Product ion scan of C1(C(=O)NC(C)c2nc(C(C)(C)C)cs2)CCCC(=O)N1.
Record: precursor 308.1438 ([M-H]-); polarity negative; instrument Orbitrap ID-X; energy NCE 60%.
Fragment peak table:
Product m/z,relative abundance,Ion
65.9980,11,C3NO-
81.9751,15,C3NS-
98.9779,11,
124.0221,16,C6H6NS-
125.0299,24,C6H7NS-
140.0533,100,C7H10NS-
141.9965,4,
